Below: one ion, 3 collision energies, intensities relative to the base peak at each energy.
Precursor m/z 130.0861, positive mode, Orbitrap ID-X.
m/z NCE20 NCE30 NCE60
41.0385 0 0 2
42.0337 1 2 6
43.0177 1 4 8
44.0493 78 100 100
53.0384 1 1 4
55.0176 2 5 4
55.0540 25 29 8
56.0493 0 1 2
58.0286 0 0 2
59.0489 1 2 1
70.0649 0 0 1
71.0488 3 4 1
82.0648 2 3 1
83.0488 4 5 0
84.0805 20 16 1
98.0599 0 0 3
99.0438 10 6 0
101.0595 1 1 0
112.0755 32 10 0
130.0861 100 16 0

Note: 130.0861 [C6H12NO2+] is the top peak at low CE, replaced by 44.0493 [C2H6N+] once the energy is high.
1. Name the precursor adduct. [M+H]+
2. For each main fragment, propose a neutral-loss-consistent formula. 112.0755 C6H10NO+, 84.0805 C5H10N+, 55.0540 C4H7+, 44.0493 C2H6N+
3. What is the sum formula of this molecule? C6H11NO2
4. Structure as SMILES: CN1CC(CC(=O)O)C1
